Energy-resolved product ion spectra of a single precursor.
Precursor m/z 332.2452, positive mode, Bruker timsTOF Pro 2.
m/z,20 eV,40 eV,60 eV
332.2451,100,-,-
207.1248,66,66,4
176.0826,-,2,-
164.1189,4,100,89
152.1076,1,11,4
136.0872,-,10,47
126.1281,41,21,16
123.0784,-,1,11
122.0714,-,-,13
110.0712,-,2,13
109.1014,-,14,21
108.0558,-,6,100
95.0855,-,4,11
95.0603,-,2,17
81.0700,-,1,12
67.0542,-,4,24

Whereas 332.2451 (C18H30N5O+) is the most intense fragment under gentle conditions, 108.0558 (C5H6N3+) prevails under harsh ones.
Adduct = [M+H]+
Fragments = 207.1248 C10H15N4O+, 164.1189 C9H14N3+, 152.1076 C9H14NO+, 136.0872 C7H10N3+, 126.1281 C8H16N+, 122.0714 C6H8N3+, 110.0712 C5H8N3+, 109.1014 C8H13+
Formula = C18H29N5O
Smiles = N1(C(=O)NC2CCCN(c3cnn(C)c3)C2)CC2CCCCC2C1
Name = N-[1-(1-methyl-1H-pyrazol-4-yl)piperidin-3-yl]-octahydro-1H-isoindole-2-carboxamide
